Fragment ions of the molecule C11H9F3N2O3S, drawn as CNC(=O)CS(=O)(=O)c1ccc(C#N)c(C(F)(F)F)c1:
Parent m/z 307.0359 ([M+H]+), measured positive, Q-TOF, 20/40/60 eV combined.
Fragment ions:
strong (>30%): 170.0216 [C8H3F3N+] 289.0259 [C11H8F3N2O2S+] 307.0367 [C11H10F3N2O3S+]
medium (5-30%): 73.0524 [C3H7NO+] 143.0092 198.0210 198.0271 233.9834 [C8H3F3NO2S+] 287.0305 [C11H9F2N2O3S+]
weak (<5%): 120.0231 150.0138 [C8H2F2N+] 198.0325
